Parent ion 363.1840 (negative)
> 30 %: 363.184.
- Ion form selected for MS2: [M+Cl]-
- Give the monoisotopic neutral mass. 328.2151
- What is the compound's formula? C20H28N2O2
- Parent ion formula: C20H28ClN2O2-
- MS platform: Orbitrap ID-X
- Collision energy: stepped or merged NCE 15/20/60
